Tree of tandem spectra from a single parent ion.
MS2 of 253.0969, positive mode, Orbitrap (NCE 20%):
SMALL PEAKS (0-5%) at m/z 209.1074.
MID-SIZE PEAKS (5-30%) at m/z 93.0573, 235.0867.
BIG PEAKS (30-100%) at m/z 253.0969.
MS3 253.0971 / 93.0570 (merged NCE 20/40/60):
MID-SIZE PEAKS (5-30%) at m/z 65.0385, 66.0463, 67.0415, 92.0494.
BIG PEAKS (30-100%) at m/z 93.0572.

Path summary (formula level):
C15H13N2O2+, minus C9H6NO2 gives C6H7N+
PRECURSOR_TYPE: [M+H]+
Formula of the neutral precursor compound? C15H12N2O2
Best-matching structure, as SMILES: O=C(O)c1cc2ccccc2n1Cc1ccncc1
